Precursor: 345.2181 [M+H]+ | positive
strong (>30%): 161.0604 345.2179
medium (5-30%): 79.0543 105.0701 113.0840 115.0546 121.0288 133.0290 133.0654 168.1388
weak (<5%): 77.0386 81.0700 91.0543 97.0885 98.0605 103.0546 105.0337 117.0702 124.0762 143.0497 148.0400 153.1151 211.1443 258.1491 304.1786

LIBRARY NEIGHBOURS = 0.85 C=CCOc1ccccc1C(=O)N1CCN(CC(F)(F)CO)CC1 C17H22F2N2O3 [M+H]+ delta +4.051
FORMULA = C20H28N2O3
PRECURSOR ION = C20H29N2O3+
FRAGMENTS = 168.1388 C10H18NO+, 161.0604 C10H9O2+, 133.0654 C9H9O+, 133.0290 C8H5O2+, 105.0701 C8H9+
DIAGNOSTIC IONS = 77.0386 = phenyl
SMILES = C=CCOc1ccccc1C(=O)NC1CC(N2CCOCC2)C1(C)C
INSTRUMENT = Bruker timsTOF Pro 2
COLLISION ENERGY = 20/40/60 eV combined
CCS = 184.1
